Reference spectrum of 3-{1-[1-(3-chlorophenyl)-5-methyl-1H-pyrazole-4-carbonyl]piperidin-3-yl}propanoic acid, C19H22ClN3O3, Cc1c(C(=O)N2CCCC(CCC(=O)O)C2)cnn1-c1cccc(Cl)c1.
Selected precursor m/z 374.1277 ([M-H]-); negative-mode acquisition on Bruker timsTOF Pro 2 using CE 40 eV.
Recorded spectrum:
strong (>30%): 156.103 [C8H14NO2-] 191.038 [C10H8ClN2-]
medium (5-30%): 65.999 126.012 203.120 265.110 330.139 [C18H21ClN3O-] 374.128 [C19H21ClN3O3-]
weak (<5%): 175.006 [C9H4ClN2-] 179.118 217.017 [C11H6ClN2O-] 223.108
